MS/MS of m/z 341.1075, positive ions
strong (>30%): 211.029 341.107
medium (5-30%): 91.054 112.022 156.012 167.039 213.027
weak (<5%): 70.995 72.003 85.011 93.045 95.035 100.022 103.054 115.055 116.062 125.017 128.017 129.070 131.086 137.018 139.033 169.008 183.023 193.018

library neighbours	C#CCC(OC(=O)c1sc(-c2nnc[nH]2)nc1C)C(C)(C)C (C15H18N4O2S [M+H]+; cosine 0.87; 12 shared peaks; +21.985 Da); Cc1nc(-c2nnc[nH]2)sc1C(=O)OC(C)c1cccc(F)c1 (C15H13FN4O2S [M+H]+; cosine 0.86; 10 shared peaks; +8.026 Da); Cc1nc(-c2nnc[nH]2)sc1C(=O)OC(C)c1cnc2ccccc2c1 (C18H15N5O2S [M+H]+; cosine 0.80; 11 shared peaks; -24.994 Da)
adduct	[M+H]+
neutral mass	340.0994
candidate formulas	C17H16N4O2S (+2.4 ppm), C11H19Cl2FN6O (+6.1 ppm), C21H18ClFO (-8.2 ppm), C10H17FN4O8 (-8.3 ppm); 90 CHNOPSFCl formulas within 10 ppm
formula	C17H16N4O2S
smiles	Cc1nc(-c2nnc[nH]2)sc1C(=O)OC1(Cc2ccccc2)CC1
instrument	Bruker timsTOF Pro 2
collision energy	20/40/60 eV combined
ccs	178.7
